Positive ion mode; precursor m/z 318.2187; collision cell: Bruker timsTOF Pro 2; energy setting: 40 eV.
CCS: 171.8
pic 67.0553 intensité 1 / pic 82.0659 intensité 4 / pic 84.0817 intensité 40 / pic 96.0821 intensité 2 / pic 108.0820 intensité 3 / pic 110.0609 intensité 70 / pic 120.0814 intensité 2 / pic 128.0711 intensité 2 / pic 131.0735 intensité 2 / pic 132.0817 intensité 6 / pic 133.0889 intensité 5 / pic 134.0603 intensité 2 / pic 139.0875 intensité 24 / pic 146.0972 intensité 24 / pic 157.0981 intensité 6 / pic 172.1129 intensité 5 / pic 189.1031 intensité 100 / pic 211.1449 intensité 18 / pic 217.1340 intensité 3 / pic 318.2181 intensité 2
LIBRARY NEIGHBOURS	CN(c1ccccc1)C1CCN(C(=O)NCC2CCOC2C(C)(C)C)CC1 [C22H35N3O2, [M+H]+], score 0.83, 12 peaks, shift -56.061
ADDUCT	[M+H]+
CANDIDATE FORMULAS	C15H28FN3O3 (-0.1 ppm), C18H27N3O2 (+3.5 ppm), C13H27F4N3O (+7.6 ppm); 13 CHNOPSFCl formulas within 10 ppm
FORMULA	C18H27N3O2
FRAGMENTS	189.1031 C11H13N2O+; 110.0609 C6H8NO+; 84.0817 C5H10N+
DIAGNOSTIC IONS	84.0817 = tetrahydropyridinium (piperidine type)
SMILES	CN(c1ccccc1)C1CCN(C(=O)NCC2(C)COC2)CC1
